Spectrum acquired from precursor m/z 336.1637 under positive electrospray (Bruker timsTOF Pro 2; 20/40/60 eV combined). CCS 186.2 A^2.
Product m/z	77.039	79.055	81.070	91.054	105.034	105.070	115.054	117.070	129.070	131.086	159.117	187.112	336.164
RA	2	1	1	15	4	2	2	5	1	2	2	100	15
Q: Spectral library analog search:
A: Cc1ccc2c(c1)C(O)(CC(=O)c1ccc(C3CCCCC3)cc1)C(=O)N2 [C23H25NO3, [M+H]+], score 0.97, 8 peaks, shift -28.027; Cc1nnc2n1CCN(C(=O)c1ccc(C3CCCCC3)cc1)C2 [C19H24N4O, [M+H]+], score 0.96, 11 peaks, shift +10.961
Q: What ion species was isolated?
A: [M+H]+
Q: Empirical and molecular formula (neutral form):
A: C18H25NO3S
Q: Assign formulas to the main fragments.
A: 187.112 C13H15O+; 117.070 C9H9+; 91.054 C7H7+
Q: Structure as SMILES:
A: CS(=O)(=O)C1CCN(C(=O)c2ccc(C3CCCCC3)cc2)C1
